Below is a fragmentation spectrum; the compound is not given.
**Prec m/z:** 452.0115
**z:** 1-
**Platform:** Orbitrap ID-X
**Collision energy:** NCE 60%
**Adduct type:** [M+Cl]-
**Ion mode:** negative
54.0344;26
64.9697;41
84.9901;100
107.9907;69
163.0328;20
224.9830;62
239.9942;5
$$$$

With [M+Cl]- as the ion type, we get M = 452.0115 - 34.9694 = 417.0421.
Neutral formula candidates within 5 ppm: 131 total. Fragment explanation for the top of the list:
C10H15F3N7O2PS2 +0.6 ppm, 100%
C13H12F5N3O5S +0.8 ppm, 99%
C10H17Cl2F4N5O2S +1.2 ppm, 100%
C16H14F3N3O3S2 -1.8 ppm, 100%
Coverage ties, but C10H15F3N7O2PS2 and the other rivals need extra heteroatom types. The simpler C16H14F3N3O3S2 is right (-1.8 ppm; RDBE 10).
Reading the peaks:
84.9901 CF3O-, loss of C15H14ClN3O2S2
64.9697 HO2S-, loss of C16H13ClF3N3OS
Candidate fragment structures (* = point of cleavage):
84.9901 *OC(F)(F)F
Answer: C16H14F3N3O3S2, Cn1nc(-c2cccs2)cc1CNS(=O)(=O)c1ccc(OC(F)(F)F)cc1
Closely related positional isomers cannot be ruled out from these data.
